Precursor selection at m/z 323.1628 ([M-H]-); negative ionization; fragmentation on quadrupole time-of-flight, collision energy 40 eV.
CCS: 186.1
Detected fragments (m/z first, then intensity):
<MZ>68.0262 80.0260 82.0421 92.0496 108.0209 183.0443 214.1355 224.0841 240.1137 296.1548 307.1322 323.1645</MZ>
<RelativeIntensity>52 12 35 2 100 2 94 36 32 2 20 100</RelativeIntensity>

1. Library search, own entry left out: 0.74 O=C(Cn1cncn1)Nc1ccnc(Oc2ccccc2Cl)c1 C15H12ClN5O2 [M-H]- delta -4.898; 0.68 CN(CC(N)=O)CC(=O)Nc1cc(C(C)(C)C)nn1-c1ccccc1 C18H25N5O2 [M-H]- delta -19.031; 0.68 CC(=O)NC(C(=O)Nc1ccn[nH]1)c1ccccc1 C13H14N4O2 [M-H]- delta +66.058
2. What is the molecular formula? C17H20N6O
3. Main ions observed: 224.0841 C13H10N3O-, 214.1355 C13H16N3-, 108.0209 C4H2N3O-, 82.0421 C3H4N3-, 68.0262 C2H2N3-
4. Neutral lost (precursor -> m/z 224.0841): C4H9N3
5. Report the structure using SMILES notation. CC(C)(C)c1cc(NC(=O)Cn2cncn2)n(-c2ccccc2)n1
